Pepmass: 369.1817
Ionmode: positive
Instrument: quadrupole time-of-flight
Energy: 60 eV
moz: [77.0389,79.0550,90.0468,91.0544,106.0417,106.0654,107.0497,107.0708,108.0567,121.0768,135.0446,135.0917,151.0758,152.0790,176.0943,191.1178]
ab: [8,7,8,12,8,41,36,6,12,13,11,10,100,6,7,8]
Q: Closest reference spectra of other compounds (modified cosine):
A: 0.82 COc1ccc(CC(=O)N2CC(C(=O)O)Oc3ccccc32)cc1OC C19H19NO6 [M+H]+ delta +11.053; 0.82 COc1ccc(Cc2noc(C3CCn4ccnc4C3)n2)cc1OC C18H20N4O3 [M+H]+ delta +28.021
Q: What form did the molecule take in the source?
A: [M+H]+
Q: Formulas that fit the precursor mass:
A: C21H24N2O4 (+2.2 ppm), C11H25FN8O3S (-2.7 ppm), C19H21FN6O (-4.5 ppm); 67 CHNOPSFCl formulas within 10 ppm
Q: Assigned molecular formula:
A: C21H24N2O4
Q: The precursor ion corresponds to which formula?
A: C21H25N2O4+
Q: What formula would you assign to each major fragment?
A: 151.0758 C9H11O2+, 135.0917 C8H11N2+, 135.0446 C8H7O2+, 121.0768 C7H9N2+, 107.0497 C7H7O+, 106.0654 C7H8N+, 91.0544 C7H7+, 77.0389 C6H5+
Q: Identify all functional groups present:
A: amide; lactam; methoxy; benzene ring
Q: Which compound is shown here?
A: 2-(3,4-dimethoxyphenyl)-N-[3-methyl-4-(2-oxopyrrolidin-1-yl)phenyl]acetamide
Q: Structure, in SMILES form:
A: COc1ccc(CC(=O)Nc2ccc(N3CCCC3=O)c(C)c2)cc1OC
